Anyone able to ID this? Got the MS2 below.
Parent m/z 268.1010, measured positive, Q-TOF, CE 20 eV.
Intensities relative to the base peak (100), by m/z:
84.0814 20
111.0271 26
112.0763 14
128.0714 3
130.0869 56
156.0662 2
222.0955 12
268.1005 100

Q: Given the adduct [M+H]+, what is the neutral mass? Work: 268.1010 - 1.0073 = 267.0937 Da.
Against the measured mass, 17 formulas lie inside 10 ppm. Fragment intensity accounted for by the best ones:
C10H18FNO4S -1.2 ppm, 100%
C13H17NO3S +3.0 ppm, 100%
C9H16F2N3O2P -4.1 ppm, 79%
C7H18N5O2PS +6.9 ppm, 100%
C10H15F2NO5 +7.1 ppm, 80%
Equal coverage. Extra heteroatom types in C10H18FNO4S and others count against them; C13H17NO3S stands (+3.0 ppm, RDBE 6).
How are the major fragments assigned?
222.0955 C12H16NOS+, loss of formic acid (or H2O + CO) (CH2O2)
130.0869 C6H12NO2+, loss of C7H6OS
128.0714 C6H10NO2+, loss of C7H8OS
112.0763 C6H10NO+, loss of C7H8O2S
111.0271 C6H7S+, loss of C7H11NO3
84.0814 C5H10N+, loss of C8H8O3S
The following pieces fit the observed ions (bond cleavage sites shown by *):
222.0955 *C1(C)CCN(C(=O)Cc2ccc(C)s2)C1
130.0869 *N1CCC(C)(C(=O)O)C1
128.0714 *N1CCC(C)(C(=O)O)C1
111.0271 *Cc1ccc(C)s1
Correct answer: Cc1ccc(CC(=O)N2CCC(C)(C(=O)O)C2)s1 with formula C13H17NO3S
